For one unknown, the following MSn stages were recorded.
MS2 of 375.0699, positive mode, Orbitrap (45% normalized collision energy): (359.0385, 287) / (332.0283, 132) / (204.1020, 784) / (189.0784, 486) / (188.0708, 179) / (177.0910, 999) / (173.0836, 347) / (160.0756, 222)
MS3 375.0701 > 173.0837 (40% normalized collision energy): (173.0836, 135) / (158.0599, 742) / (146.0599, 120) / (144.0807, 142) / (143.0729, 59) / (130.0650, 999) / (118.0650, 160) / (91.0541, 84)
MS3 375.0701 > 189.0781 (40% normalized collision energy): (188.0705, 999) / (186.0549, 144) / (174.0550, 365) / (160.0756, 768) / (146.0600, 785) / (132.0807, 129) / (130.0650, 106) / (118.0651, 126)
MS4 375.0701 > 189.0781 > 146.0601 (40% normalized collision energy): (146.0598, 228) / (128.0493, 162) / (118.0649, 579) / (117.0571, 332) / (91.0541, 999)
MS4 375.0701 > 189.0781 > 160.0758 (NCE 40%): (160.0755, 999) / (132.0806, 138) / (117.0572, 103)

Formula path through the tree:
C18H20BrN2O2+ -(C7H9BrNO)-> C11H11NO+
C18H20BrN2O2+ -(C7H9BrN)-> C11H11NO2+ -(C2H3O)-> C9H8NO+
C18H20BrN2O2+ -(C7H9BrN)-> C11H11NO2+ -(CHO)-> C10H10NO+
Which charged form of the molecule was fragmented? [M+H]+. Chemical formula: C18H19BrN2O2. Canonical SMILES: COc1cc2c(cc1OC)C(c1ccc(Br)cc1)=NNC(C)C2.
